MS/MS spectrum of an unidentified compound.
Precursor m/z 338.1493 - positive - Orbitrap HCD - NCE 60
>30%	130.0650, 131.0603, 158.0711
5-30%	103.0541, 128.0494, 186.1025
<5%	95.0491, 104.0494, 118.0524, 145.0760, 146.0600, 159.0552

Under [M+H]+, neutral M equals 338.1493 - 1.0073 = 337.1420 Da.
Formula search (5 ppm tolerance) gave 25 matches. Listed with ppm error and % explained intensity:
C14H20ClN7O +0.7 ppm, 100%
C13H20N7O2P +1.2 ppm, 100%
C19H19N3O3 -1.8 ppm, 100%
Coverage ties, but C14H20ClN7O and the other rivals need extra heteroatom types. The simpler C19H19N3O3 is right (-1.8 ppm; RDBE 12).
MS2 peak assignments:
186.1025 C11H12N3+, loss of C8H8O3
159.0552 C9H7N2O+, loss of C10H13NO2
158.0711 C9H8N3+, loss of C10H12O3
95.0491 C6H7O+, loss of C13H13N3O2
Each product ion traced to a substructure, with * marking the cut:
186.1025 *c1cccnc1-c1ccnn1C(C)C
158.0711 *Cc1cccnc1-c1ccnn1*
95.0491 *c1cccc(O)c1*
Pretty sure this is Voxelotor, C19H19N3O3, SMILES CC(C)n1nccc1-c1ncccc1COc1cccc(O)c1C=O.
